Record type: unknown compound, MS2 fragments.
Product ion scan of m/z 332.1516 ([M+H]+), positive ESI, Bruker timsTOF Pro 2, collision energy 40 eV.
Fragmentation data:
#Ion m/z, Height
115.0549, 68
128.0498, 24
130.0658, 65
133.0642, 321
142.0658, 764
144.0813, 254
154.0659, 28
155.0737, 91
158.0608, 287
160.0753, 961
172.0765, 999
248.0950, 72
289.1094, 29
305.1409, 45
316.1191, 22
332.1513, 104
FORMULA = C19H17N5O
SMILES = COc1nc2ccccc2cc1CNc1cccc(-n2cnnc2)c1
